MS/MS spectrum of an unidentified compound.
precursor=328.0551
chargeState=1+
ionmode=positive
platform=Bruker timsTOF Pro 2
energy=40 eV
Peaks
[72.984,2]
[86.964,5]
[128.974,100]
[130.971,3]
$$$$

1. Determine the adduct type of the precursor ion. [M+H]+
2. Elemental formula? C15H12ClF2NO3
3. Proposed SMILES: O=C(c1ccoc1Cl)N1CC(O)CC1c1cc(F)ccc1F
